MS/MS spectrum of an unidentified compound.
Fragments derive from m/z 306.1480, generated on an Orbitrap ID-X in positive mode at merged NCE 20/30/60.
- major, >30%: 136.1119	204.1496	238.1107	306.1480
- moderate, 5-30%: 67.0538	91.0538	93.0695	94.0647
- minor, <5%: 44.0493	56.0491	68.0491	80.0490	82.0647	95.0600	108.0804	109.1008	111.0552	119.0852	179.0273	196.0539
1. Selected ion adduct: [M+H]+
2. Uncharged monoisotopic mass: 305.1407
3. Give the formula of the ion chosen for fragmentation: C15H21ClN5+
4. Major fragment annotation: 238.1107 C12H17ClN3+; 204.1496 C12H18N3+; 136.1119 C9H14N+
5. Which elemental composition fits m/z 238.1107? C12H17ClN3+
6. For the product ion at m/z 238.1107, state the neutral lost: C3H4N2
7. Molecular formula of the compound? C15H20ClN5
8. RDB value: 8
9. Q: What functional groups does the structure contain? tertiary amine, piperidine, pyrrolidine, pyrazole, aryl chloride
10. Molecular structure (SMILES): Clc1cnn(C2CC3CCC(C2)N3CCn2cccn2)c1
